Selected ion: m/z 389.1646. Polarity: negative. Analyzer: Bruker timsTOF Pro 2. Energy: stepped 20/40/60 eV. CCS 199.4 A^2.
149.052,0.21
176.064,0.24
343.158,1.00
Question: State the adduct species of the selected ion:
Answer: [M+HCOO]-
Question: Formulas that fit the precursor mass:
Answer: C18H21FN4O2 (+4.5 ppm), C11H29N4O4PS (+4.9 ppm), C16H31Cl2FO2 (-6.2 ppm); 52 CHNOPSFCl formulas within 10 ppm
Question: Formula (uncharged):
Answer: C18H21FN4O2
Question: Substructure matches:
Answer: urea; benzene ring; pyrazole; aryl fluoride
Question: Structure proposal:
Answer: O=C(Nc1cnn(-c2ccccc2F)c1)NC1CCCC2OCCC12
